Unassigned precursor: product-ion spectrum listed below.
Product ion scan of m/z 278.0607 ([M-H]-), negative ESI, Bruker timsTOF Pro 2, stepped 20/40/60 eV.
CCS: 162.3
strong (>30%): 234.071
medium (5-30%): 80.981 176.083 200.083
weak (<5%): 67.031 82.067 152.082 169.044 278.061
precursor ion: C12H12N3O3S-
formula: C12H13N3O3S
rdbe: 8
smiles: CCCn1nccc1C(=O)Nc1cc(C(=O)O)cs1
